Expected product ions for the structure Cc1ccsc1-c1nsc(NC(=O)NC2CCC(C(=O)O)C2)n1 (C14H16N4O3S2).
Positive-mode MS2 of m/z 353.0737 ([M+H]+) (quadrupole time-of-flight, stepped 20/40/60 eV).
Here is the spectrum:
m/z        Height     annotation
--------------------------------
198.017    100        C7H8N3S2+
353.074    20         C14H17N4O3S2+
155.994    15
223.996    14         C8H6N3OS2+
123.014    9
130.087    8          C6H12NO2+
124.022    8
75.002     4
122.006    3
112.022    2
97.011     2          C5H5S+
112.076    2          C6H10NO+
CCS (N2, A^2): 183.9
